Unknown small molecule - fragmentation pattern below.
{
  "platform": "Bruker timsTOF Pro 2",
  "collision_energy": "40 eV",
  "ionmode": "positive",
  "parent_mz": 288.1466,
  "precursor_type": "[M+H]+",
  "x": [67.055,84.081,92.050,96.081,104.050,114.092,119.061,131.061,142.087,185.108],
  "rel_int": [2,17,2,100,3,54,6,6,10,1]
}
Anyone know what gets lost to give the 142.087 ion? C7H6N4
Elemental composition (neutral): C14H17N5O2
Structural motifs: carboxylic acid, secondary amine, benzene ring
Q: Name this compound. 1-{[(1-phenyl-1H-1,2,3,4-tetrazol-5-yl)methyl]amino}cyclopentane-1-carboxylic acid
Putative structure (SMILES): O=C(O)C1(NCc2nnnn2-c2ccccc2)CCCC1
